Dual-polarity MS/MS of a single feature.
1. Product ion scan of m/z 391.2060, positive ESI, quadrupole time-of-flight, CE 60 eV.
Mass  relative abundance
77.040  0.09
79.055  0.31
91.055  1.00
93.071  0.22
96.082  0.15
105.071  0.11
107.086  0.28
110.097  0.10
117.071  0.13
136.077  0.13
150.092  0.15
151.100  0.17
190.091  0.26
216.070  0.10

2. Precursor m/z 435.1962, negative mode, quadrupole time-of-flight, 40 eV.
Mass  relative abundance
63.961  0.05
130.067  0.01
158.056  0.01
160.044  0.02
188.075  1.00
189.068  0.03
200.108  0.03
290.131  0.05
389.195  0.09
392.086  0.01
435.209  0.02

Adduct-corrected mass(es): 390.1987 from 391.2060 as [M+H]+, 390.1980 from 435.1962 as [M+HCOO]-.
Give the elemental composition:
C21H30N2O3S
Annotated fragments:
from the [M+HCOO]- precursor, 188.075 C8H14NO2S-; 63.961 O2S-
Elucidated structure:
O=C(NC1CCC(c2ccccc2)CC1)N1CCCC2(CCS(=O)(=O)C2)C1
